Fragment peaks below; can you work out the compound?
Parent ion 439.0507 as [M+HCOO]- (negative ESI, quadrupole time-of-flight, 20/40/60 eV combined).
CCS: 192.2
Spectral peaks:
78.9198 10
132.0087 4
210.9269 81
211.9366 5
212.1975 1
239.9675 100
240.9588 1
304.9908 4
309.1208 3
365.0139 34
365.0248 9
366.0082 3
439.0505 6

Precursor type [M+HCOO]-; M(neutral) = 439.0507 - 44.9982 = 394.0525 Da.
The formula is C17H19BrN2O4 (-0.8 ppm, RDBE 9).
Annotated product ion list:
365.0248 C16H16BrNO4-, loss of C2H4NO2
365.0139 C15H14BrN2O4-, loss of C3H6O2
239.9675 C9H7BrNO2-, loss of C9H13NO4
211.9366 C7H3BrNO2-, loss of C11H17NO4
78.9198 Br-, loss of C18H20N2O6; bromide
Observed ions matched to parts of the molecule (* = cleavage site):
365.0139 *Oc1cc(C#N)cc(Br)c1OCC(=O)N1CC(O)(C2CC2)C1
239.9675 *Oc1c(Br)cc(C#N)cc1OCC
211.9366 *Oc1cc(C#N)cc(Br)c1O*
Note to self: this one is CCOc1cc(C#N)cc(Br)c1OCC(=O)N1CC(O)(C2CC2)C1, C17H19BrN2O4.
